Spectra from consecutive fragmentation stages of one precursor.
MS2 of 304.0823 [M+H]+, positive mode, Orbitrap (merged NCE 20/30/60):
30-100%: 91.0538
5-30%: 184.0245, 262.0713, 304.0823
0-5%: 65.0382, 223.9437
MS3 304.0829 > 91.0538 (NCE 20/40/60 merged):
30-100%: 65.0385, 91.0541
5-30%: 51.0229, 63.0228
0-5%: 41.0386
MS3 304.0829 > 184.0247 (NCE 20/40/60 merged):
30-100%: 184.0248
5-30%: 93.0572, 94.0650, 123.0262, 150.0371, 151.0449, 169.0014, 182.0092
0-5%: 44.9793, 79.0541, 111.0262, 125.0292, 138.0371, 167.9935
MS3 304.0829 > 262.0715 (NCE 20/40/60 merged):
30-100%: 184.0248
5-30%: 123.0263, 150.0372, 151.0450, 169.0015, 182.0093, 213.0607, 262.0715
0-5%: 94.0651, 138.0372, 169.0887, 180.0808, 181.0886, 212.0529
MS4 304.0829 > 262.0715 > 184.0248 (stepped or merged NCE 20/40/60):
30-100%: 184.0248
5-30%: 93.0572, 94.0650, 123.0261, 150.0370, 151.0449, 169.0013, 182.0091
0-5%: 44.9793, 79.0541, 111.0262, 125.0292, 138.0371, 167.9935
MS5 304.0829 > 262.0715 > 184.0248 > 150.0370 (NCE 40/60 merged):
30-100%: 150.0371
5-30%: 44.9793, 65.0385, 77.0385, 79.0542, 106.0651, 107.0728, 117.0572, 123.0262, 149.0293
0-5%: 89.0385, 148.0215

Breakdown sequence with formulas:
C16H18NOS2+ -(C9H11NOS2)-> C7H7+
C16H18NOS2+ -(C8H8O)-> C8H10NS2+
C16H18NOS2+ -(C2H2O)-> C14H16NS2+ -(C6H6)-> C8H10NS2+ -(H2S)-> C8H8NS+
- Write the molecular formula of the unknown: C16H17NOS2
- In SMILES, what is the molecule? CSc1cc(C)n(Cc2ccccc2)c(=S)c1C(C)=O
